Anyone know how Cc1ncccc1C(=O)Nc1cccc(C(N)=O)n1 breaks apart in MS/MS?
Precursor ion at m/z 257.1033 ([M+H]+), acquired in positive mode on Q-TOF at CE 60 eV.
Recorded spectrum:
65.039 22
78.034 6 C5H4N+
92.050 100 C6H6N+
119.024 4 C6H3N2O+
120.044 5 C7H6NO+
142.053 5
169.064 5
171.058 7
Collision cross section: 151.6
